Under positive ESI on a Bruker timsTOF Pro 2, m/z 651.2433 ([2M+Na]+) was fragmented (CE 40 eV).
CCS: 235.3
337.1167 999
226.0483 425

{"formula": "C17H18N2O4", "fragments": "337.1167 C17H18N2NaO4+, 226.0483 C11H9NNaO3+", "smiles": "O=C(O)C1CCCCN1C(=O)Cc1coc(-c2ccccc2)n1"}
